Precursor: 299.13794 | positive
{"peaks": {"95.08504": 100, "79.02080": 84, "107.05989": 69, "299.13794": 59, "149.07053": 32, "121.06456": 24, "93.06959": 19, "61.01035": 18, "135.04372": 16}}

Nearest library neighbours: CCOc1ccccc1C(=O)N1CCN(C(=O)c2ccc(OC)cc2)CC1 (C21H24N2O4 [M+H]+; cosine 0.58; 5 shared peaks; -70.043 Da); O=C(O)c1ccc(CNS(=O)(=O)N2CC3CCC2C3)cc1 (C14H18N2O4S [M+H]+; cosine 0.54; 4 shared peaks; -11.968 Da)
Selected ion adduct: [M+H-H2O]+
Candidate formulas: C18H21FN2S (+0.9 ppm), C17H20N2O4 (-3.4 ppm), C9H22ClFN6O3 (-4.3 ppm), C17H26ClFS (-4.9 ppm); 21 CHNOPSFCl formulas within 5 ppm
Which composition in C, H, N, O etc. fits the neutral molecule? C17H20N2O4
Fragment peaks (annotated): 149.07053 C8H9N2O+; 121.06456 C8H9O+; 107.05989 C6H7N2+; 95.08504 C7H11+; 93.06959 C7H9+
Predicted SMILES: CC(=O)Nc1ccc(NC(=O)C2CC(C)=CCC2C(=O)O)cc1
Which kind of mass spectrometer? Orbitrap ID-X
Energy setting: 45% (normalized)
